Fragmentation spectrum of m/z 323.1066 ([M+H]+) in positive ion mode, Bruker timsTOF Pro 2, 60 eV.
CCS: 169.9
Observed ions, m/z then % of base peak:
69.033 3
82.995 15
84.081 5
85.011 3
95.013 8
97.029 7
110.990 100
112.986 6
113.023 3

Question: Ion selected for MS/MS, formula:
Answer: C15H19N2O4S+
Question: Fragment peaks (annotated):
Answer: 110.990 C5H3OS+; 95.013 C5H3O2+; 82.995 C4H3S+
Question: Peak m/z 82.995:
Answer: C4H3S+
Question: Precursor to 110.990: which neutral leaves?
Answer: C10H16N2O3
Question: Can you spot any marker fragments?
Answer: 84.081 = tetrahydropyridinium (piperidine type)
Question: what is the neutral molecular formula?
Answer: C15H18N2O4S
Question: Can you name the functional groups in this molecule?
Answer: carboxylic acid; amide; piperidine; thiophene
Question: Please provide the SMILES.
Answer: O=C(NC1CCN(C(=O)C2(C(=O)O)CC2)CC1)c1ccsc1
